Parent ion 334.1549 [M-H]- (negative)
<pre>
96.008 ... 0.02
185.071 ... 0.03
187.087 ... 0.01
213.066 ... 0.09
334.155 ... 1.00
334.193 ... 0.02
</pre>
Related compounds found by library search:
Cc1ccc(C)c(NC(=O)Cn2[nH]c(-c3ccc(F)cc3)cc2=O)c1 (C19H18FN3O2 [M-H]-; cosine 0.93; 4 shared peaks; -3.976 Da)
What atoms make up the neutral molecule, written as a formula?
C20H21N3O2
Assign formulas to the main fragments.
213.066 C12H9N2O2-
Resolved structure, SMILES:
c1(C)ccc(-c2cc(=O)n(CC(=O)Nc3ccc(C)c(C)c3)[nH]2)cc1
Name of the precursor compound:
N-(3,4-DIMETHYLPHENYL)-2-[3-(4-METHYLPHENYL)-5-OXO-2,5-DIHYDRO-1H-PYRAZOL-1-YL]ACETAMIDE
Instrument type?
Orbitrap ID-X
Energy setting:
NCE 20
